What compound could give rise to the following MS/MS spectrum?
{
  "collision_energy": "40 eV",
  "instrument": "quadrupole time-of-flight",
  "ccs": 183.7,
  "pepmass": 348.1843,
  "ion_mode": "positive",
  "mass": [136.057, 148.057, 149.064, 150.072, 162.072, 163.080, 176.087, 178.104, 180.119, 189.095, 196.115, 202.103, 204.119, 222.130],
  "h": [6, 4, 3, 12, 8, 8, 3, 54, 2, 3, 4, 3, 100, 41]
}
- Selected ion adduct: [M+H]+
- What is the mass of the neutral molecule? 347.1758
- What's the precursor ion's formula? C17H23FN5O2+
- What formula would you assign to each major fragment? 222.130 C13H17FNO+; 204.119 C13H15FN+; 178.104 C11H13FN+
- Any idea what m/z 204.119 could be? C13H15FN+
- Which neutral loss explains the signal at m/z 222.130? C4H6N4O
- Empirical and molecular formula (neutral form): C17H22FN5O2
- IHD? 9
- Key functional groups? alcohol; aniline nitrogen; urea; benzene ring; piperidine; pyrazole; aryl fluoride
- Connectivity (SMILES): CC(NC(=O)Nc1cn[nH]c1)c1cc(F)ccc1N1CCC(O)CC1
